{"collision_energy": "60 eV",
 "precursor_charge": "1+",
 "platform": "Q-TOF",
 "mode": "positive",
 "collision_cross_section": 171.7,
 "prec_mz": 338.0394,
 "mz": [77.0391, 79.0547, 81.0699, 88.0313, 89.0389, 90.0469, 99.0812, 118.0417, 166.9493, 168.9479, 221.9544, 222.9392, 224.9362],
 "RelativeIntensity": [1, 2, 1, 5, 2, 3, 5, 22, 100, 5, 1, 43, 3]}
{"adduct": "[M+H]+", "formula": "C15H16BrNO3", "rdbe": "8", "groups": "amide, benzene ring, furan, aryl bromide", "smiles": "CC1OCCC1(C)NC(=O)c1cc2cc(Br)ccc2o1"}
